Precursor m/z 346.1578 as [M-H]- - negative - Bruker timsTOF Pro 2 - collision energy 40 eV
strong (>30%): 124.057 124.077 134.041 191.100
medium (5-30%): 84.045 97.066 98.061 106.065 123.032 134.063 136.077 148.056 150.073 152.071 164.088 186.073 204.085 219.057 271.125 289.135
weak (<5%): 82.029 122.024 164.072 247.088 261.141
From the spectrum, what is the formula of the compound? C18H22FN3O3. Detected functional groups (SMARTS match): amide; lactam; benzene ring; aryl fluoride. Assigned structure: N(C(=O)C1(C(=O)NC)CC1)C1CCCN(c2ccc(F)cc2C)C1=O.
